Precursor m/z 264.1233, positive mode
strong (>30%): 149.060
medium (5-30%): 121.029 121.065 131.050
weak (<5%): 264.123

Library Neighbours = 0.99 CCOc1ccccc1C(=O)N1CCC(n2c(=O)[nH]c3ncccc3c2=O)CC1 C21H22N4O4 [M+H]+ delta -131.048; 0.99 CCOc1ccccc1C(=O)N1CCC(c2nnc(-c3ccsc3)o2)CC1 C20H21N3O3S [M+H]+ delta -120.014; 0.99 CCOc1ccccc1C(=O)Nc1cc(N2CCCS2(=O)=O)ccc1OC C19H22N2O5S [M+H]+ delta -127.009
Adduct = [M+H]+
Formula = C14H17NO4
Fragments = 149.060 C9H9O2+; 121.065 C8H9O+; 121.029 C7H5O2+
Groups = carboxylic acid, amide, benzene ring, pyrrolidine
Name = 1-(2-ethoxybenzoyl)pyrrolidine-2-carboxylic acid
Smiles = CCOc1ccccc1C(=O)N1CCCC1C(=O)O
Instrument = Bruker timsTOF Pro 2
Collision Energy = 20 eV
Ccs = 154.7
